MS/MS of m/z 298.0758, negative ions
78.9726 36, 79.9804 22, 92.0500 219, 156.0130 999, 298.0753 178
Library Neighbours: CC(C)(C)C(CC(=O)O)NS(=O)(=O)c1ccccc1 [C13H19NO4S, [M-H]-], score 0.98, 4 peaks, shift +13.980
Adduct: [M-H]-
Formula: C13H17NO5S
Fragments: 156.0130 C6H6NO2S-, 92.0500 C6H6N-, 78.9726 HNO2S-
Smiles: O=C(O)C1(CNS(=O)(=O)c2ccccc2)CCOCC1
Instrument: Bruker timsTOF Pro 2
Collision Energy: stepped 20/40/60 eV
Ccs: 164.8
